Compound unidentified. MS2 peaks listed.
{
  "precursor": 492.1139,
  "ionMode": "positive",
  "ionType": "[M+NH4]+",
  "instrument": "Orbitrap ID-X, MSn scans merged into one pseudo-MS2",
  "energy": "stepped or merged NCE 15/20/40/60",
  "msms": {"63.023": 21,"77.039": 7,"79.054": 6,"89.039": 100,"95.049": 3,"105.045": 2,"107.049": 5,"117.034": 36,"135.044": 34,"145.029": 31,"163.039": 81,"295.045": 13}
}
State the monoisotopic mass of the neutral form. 474.0798. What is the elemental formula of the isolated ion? C22H22NO12+. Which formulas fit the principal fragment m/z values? 163.039 C9H7O3+; 145.029 C9H5O2+; 135.044 C8H7O2+; 117.034 C8H5O+; 89.039 C7H5+. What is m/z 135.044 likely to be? C8H7O2+. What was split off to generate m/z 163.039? C13H15NO9. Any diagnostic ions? 163.039 = caffeoyl acylium; 77.039 = phenyl. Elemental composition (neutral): C22H18O12. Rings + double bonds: 14. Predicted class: Carboxylic acids and derivatives / Tetracarboxylic acids and derivatives. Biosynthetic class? Shikimates and Phenylpropanoids > Phenylpropanoids (C6-C3) > Cinnamic acids and derivatives. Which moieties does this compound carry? carboxylic acid; ester; phenol; benzene ring. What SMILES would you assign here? O=C(C=Cc1ccc(O)c(O)c1)OC(C(=O)O)C(OC(=O)C=Cc1ccc(O)c(O)c1)C(=O)O. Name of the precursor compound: Chicoric acid.
